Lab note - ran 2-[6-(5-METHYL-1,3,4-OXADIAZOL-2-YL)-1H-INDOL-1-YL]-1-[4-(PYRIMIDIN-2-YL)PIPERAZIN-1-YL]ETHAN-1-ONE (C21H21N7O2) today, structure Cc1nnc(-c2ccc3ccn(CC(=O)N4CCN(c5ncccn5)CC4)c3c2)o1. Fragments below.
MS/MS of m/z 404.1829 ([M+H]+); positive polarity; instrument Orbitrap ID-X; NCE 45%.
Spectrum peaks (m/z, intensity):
m/z 122.071 6 C6H8N3+ | 165.113 2 C8H13N4+ | 171.055 5 C10H7N2O+ | 212.082 100 C12H10N3O+ | 214.097 9 C12H12N3O+ | 404.183 3 C21H22N7O2+
